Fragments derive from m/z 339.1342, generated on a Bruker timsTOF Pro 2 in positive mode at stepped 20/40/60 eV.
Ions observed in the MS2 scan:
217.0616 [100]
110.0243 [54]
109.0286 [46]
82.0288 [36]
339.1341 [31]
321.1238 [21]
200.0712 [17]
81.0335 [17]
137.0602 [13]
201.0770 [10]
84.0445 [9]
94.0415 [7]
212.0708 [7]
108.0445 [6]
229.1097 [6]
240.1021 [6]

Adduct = [M+H]+
Neutral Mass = 338.1267
Formula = C19H18N2O4
Groups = amide; benzene ring
Smiles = CCOc1ccc(Oc2ccccc2NC(=O)c2cc(C)no2)cc1
